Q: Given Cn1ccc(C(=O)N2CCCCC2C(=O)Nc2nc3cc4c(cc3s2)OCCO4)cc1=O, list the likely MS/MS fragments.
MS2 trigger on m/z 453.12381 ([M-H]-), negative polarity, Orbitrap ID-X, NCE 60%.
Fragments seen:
{57.97547, 0.07}; {149.98946, 0.20}; {150.99727, 0.50}; {177.01302, 0.14}; {177.98447, 0.21}; {178.99226, 1.00}; {205.97946, 0.12}; {207.02359, 0.09}
